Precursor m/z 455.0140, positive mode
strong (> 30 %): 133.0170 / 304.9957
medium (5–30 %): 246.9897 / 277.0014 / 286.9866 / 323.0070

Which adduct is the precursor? [M+H]+
What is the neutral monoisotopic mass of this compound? 454.0060
Best-fit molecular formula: C18H15ClN2O6S2
Resolved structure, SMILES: Cc1cc2c(cc1CC(=O)c1sccc1S(=O)(=O)Nc1onc(C)c1Cl)OCO2
What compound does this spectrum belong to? Sitaxsentan
Instrument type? Orbitrap ID-X
Which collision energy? NCE 15
